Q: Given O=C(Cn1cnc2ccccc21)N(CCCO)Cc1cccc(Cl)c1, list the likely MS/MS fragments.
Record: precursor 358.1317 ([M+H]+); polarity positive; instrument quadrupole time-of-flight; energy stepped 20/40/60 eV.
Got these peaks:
358.1327:100[C19H21ClN3O2+] 166.0428:3[C9H9ClN+] 159.0561:3[C9H7N2O+] 137.0162:3[C8H6Cl+] 131.0622:8 125.0159:70[C7H6Cl+] 119.0611:7[C7H7N2+] 89.0393:5[C7H5+]
